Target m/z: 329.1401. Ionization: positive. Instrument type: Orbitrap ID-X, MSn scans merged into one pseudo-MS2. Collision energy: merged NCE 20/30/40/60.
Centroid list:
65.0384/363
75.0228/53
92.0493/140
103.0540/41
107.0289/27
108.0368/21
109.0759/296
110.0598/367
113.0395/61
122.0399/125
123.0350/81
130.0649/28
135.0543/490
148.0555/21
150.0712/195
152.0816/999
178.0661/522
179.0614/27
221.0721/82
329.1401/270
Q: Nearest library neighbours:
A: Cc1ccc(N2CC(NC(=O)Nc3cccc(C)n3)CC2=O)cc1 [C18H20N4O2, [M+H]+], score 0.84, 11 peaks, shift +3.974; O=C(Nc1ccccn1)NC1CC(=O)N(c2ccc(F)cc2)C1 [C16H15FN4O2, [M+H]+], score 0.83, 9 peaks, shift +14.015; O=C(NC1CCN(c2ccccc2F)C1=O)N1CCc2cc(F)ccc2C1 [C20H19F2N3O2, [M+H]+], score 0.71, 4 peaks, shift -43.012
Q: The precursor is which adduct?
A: [M+H]+
Q: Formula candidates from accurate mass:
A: C9H21FN6O4S (-0.2 ppm), C12H17F5N4O (+1.7 ppm), C16H21FO6 (+1.8 ppm), C17H17FN4O2 (-2.2 ppm); 28 CHNOPSFCl formulas within 5 ppm
Q: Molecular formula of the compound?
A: C17H17FN4O2
Q: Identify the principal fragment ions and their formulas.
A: 221.0721 C11H10FN2O2+, 178.0661 C10H9FNO+, 152.0816 C7H10N3O+, 150.0712 C9H9FN+, 122.0399 C7H5FN+, 109.0759 C6H9N2+, 92.0493 C6H6N+, 75.0228 C6H3+
Q: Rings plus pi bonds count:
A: 11
Q: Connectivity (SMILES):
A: c1(NC(=O)NC2CC(=O)N(c3cccc(F)c3)C2)ncccc1C
